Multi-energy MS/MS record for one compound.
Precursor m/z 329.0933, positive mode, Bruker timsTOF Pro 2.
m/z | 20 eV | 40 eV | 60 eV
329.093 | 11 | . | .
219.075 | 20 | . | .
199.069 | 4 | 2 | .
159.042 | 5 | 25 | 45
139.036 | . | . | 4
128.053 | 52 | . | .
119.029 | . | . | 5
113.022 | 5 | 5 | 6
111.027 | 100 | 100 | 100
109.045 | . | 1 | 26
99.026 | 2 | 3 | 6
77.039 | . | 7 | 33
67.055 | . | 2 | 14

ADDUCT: [M+H]+
FORMULA: C15H15F3N2OS
SMILES: O=C(NCCc1cccs1)NCc1cccc(C(F)(F)F)c1
